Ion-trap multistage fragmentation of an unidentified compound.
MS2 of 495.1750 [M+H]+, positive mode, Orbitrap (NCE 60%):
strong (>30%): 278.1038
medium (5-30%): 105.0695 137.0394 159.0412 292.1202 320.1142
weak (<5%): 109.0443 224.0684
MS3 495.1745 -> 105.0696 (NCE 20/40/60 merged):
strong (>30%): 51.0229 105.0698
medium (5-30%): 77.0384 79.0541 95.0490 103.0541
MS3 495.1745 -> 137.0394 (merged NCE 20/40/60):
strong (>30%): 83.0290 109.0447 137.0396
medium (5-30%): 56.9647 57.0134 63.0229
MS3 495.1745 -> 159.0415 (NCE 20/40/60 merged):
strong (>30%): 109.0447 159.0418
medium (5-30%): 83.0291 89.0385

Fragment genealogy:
C25H22F3N6O2+ -(C17H16N6O2)-> C8H6F3+
Determine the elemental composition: C25H21F3N6O2. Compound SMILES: FC(F)(F)c1ccccc1CNC(=O)CCc1nnc2c3cc(-c4ccc(OC)cc4)nn3ccn12.
